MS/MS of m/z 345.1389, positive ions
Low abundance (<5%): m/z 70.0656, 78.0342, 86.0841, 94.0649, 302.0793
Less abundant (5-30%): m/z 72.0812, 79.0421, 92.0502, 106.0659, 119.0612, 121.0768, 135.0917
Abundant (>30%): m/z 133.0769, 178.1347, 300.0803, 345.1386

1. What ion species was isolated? [M+H]+
2. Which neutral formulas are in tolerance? C14H27ClFO4P (-1.0 ppm), C18H26Cl2O2 (+1.9 ppm), C17H20N4O2S (+2.7 ppm), C9H19ClF2N8O2 (+8.3 ppm); 73 CHNOPSFCl formulas within 10 ppm
3. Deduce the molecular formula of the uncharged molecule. C17H20N4O2S
4. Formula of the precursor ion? C17H21N4O2S+
5. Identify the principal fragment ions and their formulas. 300.0803 C15H14N3O2S+; 178.1347 C10H16N3+; 133.0769 C8H9N2+
6. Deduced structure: c1cccnc1CN(CCN(C)C)S(=O)(=O)c1cccc(C#N)c1
7. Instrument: Bruker timsTOF Pro 2
8. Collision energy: 20/40/60 eV combined
9. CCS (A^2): 179.5
